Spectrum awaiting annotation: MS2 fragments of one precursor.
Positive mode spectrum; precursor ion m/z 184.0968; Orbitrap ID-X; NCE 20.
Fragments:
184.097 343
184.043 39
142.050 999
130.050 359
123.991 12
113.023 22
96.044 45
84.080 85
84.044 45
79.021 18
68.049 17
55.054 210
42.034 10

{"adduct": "[M+H]+", "formula": "C9H13NO3", "smiles": "O=C(O)C1CC(=O)N(CC2CC2)C1"}
